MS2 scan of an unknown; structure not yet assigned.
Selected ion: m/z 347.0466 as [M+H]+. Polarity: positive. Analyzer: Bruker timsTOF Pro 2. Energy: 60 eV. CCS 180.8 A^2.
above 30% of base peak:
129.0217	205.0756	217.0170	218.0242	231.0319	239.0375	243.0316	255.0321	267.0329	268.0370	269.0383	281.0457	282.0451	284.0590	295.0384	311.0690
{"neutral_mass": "346.0388", "precursor_ion": "C16H13Cl2N4O+", "fragments": "311.0690 C16H12ClN4O+; 295.0384 C15H8ClN4O+; 282.0451 C15H9ClN3O+; 231.0319 C12H8ClN2O+; 217.0170 C11H6ClN2O+", "neutral_losses": "ClH (hydrogen chloride) to 311.0690", "formula": "C16H12Cl2N4O", "rdbe": "12", "groups": "benzene ring, pyrazole, pyrimidine, aryl chloride", "smiles": "Cn1ncc(Cl)c1C=C1CCn2c1nc1cc(Cl)ccc1c2=O", "name": "6-chloro-3-[(4-chloro-1-methyl-1H-pyrazol-5-yl)methylidene]-1H,2H,3H,9H-pyrrolo[2,1-b]quinazolin-9-one"}
